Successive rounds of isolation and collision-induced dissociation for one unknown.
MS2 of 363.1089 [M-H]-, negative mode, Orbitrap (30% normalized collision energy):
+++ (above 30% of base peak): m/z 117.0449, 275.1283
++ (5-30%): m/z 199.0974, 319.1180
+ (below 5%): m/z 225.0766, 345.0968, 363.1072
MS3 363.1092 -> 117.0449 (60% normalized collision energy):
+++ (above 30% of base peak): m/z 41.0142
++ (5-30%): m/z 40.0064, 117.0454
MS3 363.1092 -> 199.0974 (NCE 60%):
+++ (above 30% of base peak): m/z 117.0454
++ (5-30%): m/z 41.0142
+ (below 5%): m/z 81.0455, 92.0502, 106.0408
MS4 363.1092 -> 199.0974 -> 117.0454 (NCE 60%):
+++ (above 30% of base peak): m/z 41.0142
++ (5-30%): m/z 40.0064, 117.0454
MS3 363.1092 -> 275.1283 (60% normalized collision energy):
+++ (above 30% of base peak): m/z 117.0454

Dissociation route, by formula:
C19H15N4O4- -(C2O4)-> C17H15N4-
1. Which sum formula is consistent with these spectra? C19H16N4O4
2. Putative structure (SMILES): Cc1cc(Nc2ccccc2C(=O)O)nc(Nc2cccc(C(=O)O)c2)n1
